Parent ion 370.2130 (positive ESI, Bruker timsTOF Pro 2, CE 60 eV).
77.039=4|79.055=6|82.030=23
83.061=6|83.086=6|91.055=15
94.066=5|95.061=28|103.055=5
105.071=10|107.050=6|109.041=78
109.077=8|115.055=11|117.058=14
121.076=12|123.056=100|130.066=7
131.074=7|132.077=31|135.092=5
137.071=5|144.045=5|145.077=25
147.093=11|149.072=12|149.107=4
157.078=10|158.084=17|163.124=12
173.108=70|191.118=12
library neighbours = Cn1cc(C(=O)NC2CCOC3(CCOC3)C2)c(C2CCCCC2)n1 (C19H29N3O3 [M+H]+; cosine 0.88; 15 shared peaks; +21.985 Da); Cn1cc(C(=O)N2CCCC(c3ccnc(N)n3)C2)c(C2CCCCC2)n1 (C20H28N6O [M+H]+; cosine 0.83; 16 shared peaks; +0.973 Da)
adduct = [M+H]+
formula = C21H27N3O3
fragments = 173.108 C11H13N2+, 158.084 C10H10N2+, 145.077 C9H9N2+, 123.056 C6H7N2O+, 109.041 C5H5N2O+, 95.061 C5H7N2+, 91.055 C7H7+, 82.030 C4H4NO+
diagnostic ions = 91.055 = benzyl/tropylium
smiles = Cn1cc(C(=O)N2CCOC(c3cccc(O)c3)C2)c(C2CCCCC2)n1
